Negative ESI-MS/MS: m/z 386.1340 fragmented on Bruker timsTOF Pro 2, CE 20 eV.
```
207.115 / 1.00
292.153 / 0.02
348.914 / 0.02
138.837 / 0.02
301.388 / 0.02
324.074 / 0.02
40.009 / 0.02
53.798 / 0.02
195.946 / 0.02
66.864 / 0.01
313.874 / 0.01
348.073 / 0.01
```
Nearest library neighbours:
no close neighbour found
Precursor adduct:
[M-H]-
Write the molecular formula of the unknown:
C20H22FN3O2S
Note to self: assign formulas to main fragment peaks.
207.115 C11H15N2O2-
SMILES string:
c1ccc(F)c(-c2ncc(C(=O)NC3(C(=O)NCC4CC4)CCCC3)s2)c1
